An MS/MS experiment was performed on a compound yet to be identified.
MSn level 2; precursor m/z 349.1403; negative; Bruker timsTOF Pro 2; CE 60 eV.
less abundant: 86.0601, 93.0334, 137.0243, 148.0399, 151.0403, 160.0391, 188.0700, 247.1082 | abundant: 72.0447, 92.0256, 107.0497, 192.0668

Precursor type [M-H]-; M(neutral) = 349.1403 + 1.0073 = 350.1476 Da.
Accurate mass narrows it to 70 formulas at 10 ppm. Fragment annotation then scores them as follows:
C17H22N2O6 -0.6 ppm, 100%
C11H23N6O5P +2.3 ppm, 100%
C10H22N8O4S -2.6 ppm, 100%
C10H19FN8O5 +3.8 ppm, 100%
Tie-break: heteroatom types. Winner C17H22N2O6 (-0.6 ppm, RDBE 8); runner-up C11H23N6O5P needs more element kinds.
Key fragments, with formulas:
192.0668 C10H10NO3-, loss of C7H11NO3
151.0403 C8H7O3-, loss of C9H14N2O3
148.0399 C8H6NO2-, loss of C9H15NO4
107.0497 C7H7O-, loss of C10H14N2O5
93.0334 C6H5O-, loss of C11H16N2O5
92.0256 C6H4O-, loss of C11H17N2O5
72.0447 C3H6NO-, loss of C14H15NO5
Candidate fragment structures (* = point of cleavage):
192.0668 *OCCN(*)C(=O)c1cccc(OC)c1
148.0399 *N(*)C(=O)c1cccc(OC)c1
107.0497 *c1cccc(OC)c1
93.0334 *Oc1cccc(*)c1
Pretty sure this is COc1cccc(C(=O)N2CCOC(CN(CC(=O)O)C(C)=O)C2)c1 - formula checks out as C17H22N2O6.
